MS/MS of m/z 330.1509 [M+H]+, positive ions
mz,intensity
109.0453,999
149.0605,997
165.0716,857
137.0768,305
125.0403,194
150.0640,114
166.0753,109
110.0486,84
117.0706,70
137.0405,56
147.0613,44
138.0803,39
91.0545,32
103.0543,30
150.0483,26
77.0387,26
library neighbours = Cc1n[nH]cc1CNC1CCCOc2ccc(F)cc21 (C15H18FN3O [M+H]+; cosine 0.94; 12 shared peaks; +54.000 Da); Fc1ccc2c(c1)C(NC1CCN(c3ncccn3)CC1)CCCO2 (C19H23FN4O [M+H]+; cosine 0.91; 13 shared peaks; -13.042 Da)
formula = C19H20FNO3
diagnostic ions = 109.0453 = fluorobenzyl, 91.0545 = benzyl/tropylium, 77.0387 = phenyl
rdbe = 10
smiles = Fc1ccc2c(c1)C(NCc1cccc3c1OCCO3)CCCO2
instrument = Bruker timsTOF Pro 2
collision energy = 40 eV
ccs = 174.2
